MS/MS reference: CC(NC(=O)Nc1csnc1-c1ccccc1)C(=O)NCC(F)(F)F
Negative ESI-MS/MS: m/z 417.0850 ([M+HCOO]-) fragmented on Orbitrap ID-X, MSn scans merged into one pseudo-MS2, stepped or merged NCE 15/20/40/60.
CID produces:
(68.9957 100) [CF3-]; (169.0592 94) [C5H8F3N2O-]; (175.0324 57) [C6H5F2N2O2-]; (371.0792 45) [C15H14F3N4O2S-]; (149.0534 38) [C5H7F2N2O-]; (41.9984 37) [CNO-]; (195.0383 33) [C6H6F3N2O2-]; (109.0409 9) [C5H5N2O-]; (129.0472 6) [C5H6FN2O-]; (65.9985 5) [C3NO-]; (86.0048 3) [C3HFNO-]; (97.0408 2) [C4H5N2O-]
